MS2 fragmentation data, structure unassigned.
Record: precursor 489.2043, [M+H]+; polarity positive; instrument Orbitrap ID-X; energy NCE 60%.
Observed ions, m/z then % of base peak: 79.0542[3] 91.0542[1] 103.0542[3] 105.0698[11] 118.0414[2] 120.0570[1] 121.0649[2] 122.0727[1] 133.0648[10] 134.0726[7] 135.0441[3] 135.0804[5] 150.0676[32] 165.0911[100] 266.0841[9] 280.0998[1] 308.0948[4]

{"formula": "C26H25FN6O3", "smiles": "COc1ccc(C(C)NC(=O)CCc2nnc3c4cc(-c5ccc(F)cc5)nn4ccn23)cc1OC"}
